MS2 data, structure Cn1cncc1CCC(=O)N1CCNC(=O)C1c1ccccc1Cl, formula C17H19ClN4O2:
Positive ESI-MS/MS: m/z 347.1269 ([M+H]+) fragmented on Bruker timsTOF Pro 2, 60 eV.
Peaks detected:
Product m/z | height | annotation
83.061 | 5 | C4H7N2+
95.061 | 100 | C5H7N2+
103.054 | 3 | 
109.077 | 45 | C6H9N2+
125.016 | 7 | C7H6Cl+
137.072 | 21 | C7H9N2O+
140.027 | 12 | C7H7ClN+
CCS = 179.0
